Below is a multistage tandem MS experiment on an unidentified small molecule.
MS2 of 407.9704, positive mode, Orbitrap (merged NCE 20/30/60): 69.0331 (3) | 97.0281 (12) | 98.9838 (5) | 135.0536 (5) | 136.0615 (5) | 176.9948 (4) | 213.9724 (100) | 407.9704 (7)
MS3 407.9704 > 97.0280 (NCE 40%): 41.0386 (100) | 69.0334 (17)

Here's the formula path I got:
C10H12BrN5O6P+ -(C5H7BrN5O4P)-> C5H5O2+
Precursor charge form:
[M+H]+
Molecular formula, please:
C10H11BrN5O6P
Which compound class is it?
Cyclic purine nucleotides
Give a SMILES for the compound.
Nc1ncnc2c1nc(Br)n2C1OC2COP(=O)(O)OC2C1O
Exam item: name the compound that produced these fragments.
8-Br-cAMP
